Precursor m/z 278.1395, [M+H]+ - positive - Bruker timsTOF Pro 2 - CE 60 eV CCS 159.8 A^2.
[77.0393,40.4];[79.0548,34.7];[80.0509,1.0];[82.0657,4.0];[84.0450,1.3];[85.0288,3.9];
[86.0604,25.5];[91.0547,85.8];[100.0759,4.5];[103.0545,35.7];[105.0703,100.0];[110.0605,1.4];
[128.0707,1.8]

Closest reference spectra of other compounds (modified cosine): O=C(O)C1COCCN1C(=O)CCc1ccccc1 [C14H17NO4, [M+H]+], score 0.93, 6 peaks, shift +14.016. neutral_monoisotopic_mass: 277.1314. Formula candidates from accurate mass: C16H15N5 (-1.9 ppm), C15H19NO4 (+2.9 ppm), C10H20ClN5O2 (+6.0 ppm), C9H20N5O3P (+6.7 ppm), C8H16FN7O3 (+8.5 ppm); 16 CHNOPSFCl formulas within 10 ppm. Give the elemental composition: C15H19NO4. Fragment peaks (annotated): 105.0703 C8H9+, 91.0547 C7H7+, 77.0393 C6H5+. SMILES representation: O1CCN(C(=O)CCc2ccccc2)CC1CC(=O)O.
